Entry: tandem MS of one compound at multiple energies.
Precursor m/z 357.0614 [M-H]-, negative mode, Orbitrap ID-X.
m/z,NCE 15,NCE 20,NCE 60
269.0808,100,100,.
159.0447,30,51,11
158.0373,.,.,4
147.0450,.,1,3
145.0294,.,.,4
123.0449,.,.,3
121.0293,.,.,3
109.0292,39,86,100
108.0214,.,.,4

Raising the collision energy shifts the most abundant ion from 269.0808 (C16H13O4-) to 109.0292 (C6H5O2-).
{"formula": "C18H14O8", "class": "Stilbenes", "smiles": "OC(=O)C(=Cc1ccc(O)c(O)c1)c1c(C=CC(=O)O)ccc(O)c1O"}
